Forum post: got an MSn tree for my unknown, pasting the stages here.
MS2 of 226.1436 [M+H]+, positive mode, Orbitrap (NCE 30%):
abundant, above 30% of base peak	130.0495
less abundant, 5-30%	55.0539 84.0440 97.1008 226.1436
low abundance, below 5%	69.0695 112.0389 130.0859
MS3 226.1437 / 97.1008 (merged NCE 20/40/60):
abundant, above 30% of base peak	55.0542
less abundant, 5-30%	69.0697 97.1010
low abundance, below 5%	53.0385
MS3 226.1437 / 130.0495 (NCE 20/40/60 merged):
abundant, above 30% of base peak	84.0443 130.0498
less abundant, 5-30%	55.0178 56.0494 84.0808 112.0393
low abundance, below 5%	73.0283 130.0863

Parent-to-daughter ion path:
C12H20NO3+, minus C5H7NO3 gives C7H13+
C12H20NO3+, minus C7H12 gives C5H8NO3+
What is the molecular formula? C12H19NO3
Predicted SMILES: CC1CCC(N2CC(C(=O)O)CC2=O)CC1
